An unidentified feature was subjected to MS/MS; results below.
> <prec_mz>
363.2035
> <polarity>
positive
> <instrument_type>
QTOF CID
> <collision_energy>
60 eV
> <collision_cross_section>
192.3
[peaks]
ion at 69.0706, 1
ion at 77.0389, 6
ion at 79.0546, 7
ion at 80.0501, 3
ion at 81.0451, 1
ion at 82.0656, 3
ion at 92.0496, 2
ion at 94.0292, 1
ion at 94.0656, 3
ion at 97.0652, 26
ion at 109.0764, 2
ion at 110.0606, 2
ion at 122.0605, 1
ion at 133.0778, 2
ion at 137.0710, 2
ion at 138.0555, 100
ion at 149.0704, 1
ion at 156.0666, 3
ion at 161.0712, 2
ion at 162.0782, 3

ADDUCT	[M+H]+
PRECURSOR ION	C18H27N4O4+
FORMULA	C18H26N4O4
SMILES	CC(C)c1noc(C(NC(=O)c2cc(C(C)C)on2)C2CCOCC2)n1
